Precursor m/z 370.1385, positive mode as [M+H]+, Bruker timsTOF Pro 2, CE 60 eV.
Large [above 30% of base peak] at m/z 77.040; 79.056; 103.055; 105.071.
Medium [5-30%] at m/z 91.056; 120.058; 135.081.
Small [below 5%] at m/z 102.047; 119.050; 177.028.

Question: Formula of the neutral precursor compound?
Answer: C17H18F3N3O3
Question: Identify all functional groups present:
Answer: amide, methoxy, benzene ring, trifluoromethyl
Question: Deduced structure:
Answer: COc1ccccc1CCN(C)C(=O)c1ccc(OCC(F)(F)F)nn1
